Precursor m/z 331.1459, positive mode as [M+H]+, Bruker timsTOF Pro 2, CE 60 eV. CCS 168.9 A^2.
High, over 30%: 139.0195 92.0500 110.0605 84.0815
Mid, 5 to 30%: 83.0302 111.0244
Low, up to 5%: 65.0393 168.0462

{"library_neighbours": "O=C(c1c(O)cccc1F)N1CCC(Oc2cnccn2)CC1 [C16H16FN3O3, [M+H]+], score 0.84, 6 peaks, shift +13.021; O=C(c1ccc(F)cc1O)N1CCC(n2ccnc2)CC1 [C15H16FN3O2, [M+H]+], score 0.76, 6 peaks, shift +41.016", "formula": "C18H19FN2O3", "precursor_ion": "C18H20FN2O3+", "smiles": "Cc1cccc(OC2CCN(C(=O)c3c(O)cccc3F)CC2)n1", "name": "3-fluoro-2-{4-[(6-methylpyridin-2-yl)oxy]piperidine-1-carbonyl}phenol"}
